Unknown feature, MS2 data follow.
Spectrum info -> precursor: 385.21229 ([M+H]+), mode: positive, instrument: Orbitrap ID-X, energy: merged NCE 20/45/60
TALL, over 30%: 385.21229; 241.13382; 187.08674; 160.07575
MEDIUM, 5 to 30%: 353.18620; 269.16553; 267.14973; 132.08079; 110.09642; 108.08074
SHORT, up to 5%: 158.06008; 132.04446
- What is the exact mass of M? 384.2049
- Precursor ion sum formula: C22H29N2O4+
- Note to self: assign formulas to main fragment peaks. 241.13382 C15H17N2O+, 187.08674 C11H11N2O+, 160.07575 C10H10NO+, 132.08079 C9H10N+, 110.09642 C7H12N+
- Identify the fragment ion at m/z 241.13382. C15H17N2O+
- Which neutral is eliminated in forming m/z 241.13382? C7H12O3
- Which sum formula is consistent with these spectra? C22H28N2O4
- Degrees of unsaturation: 10
- Assign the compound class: Indolizidines
- Which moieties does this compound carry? ester, lactam, methoxy, tertiary amine, benzene ring, piperidine, pyrrolidine
- What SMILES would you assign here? CCC1CN2CCC3(C(=O)Nc4ccccc43)C2CC1C(=COC)C(=O)OC
- Most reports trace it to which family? Rubiaceae
